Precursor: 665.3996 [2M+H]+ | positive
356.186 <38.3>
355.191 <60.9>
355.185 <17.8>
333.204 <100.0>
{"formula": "C16H24N6O2", "fragments": "333.204 C16H25N6O2+", "instrument": "Bruker timsTOF Pro 2", "collision_energy": "20 eV", "ccs": "239.8"}
